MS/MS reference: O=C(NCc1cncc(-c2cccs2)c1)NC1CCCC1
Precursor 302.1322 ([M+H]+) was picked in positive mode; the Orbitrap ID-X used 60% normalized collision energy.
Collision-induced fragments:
56.0131 -> I=5 <C2H2NO+>; 62.0184 -> I=6; 147.0264 -> I=3; 162.0373 -> I=4 <C9H8NS+>; 174.0375 -> I=11 <C10H8NS+>; 175.0453 -> I=16 <C10H9NS+>; 191.0639 -> I=4 <C10H11N2S+>; 217.0433 -> I=100 <C11H9N2OS+>
